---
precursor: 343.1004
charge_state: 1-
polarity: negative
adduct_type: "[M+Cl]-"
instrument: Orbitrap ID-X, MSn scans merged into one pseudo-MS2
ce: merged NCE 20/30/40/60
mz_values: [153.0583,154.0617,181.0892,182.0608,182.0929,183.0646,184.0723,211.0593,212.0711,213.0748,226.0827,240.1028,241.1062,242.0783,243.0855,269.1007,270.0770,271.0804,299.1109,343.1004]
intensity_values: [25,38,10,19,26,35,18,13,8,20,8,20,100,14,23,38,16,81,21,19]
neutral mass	308.1307
precursor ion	C14H20ClN4O2S-
formula	C14H20N4O2S
smiles	CCOC(=O)C1=C(C)NC(=S)NC1c1cn(CC)nc1C
name	ethyl 4-(1-ethyl-3-methyl-1H-pyrazol-4-yl)-6-methyl-2-thioxo-1,2,3,4-tetrahydro-5-pyrimidinecarboxylate
